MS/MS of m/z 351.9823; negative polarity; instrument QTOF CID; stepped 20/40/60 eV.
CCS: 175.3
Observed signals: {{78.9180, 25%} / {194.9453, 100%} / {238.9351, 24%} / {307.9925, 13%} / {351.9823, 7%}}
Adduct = [M-H]-
Formula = C14H12BrNO5
Smiles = O=C(O)C1COCCN1C(=O)c1cc2cc(Br)ccc2o1
